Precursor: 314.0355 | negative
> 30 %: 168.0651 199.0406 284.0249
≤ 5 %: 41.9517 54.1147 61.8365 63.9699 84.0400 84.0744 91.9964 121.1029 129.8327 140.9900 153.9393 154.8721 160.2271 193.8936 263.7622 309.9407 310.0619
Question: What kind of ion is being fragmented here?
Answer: [M-H]-
Question: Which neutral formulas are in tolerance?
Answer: C14H15Cl2NO3 (-0.4 ppm), C13H9F4N3S (-8.1 ppm), C15H7F2N3O3 (-8.8 ppm), C9H15ClFN3O4S (-8.9 ppm); 68 CHNOPSFCl formulas within 10 ppm
Question: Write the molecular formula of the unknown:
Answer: C14H15Cl2NO3
Question: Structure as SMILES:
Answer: O=C(NC1CCC(C(=O)O)CC1)c1c(Cl)cccc1Cl
Question: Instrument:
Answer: Bruker timsTOF Pro 2
Question: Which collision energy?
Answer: 40 eV
Question: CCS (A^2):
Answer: 174.1
